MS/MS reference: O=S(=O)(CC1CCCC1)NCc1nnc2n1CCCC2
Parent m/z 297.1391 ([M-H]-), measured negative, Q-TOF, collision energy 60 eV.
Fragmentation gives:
strong (>30%): 63.962 [O2S-] 77.965 [NO2S-]
medium (5-30%): 95.063 106.029 107.035 [C4H3N4-] 108.042 108.045 120.057 [C6H6N3-] 122.072 [C6H8N3-] 136.052 145.051 147.069
